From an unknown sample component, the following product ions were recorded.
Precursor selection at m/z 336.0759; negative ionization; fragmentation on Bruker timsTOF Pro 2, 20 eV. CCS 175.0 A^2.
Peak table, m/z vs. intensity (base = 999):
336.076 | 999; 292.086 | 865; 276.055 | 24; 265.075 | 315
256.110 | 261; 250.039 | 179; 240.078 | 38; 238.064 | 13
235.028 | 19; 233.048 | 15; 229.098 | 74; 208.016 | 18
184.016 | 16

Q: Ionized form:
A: [M-H]-
Q: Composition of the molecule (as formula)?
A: C15H16ClN3O4
Q: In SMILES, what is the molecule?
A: O=C(Nc1cnn(C(C)(C)C(=O)O)c1)c1ccc(Cl)c(OC)c1
